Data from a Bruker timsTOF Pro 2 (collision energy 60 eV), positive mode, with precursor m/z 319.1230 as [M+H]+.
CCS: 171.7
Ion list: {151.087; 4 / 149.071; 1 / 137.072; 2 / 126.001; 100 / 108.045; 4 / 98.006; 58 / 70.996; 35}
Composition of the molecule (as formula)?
C15H18N4O2S
Resolved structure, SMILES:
COc1ccnc(N2CCN(C(=O)c3scnc3C)CC2)c1
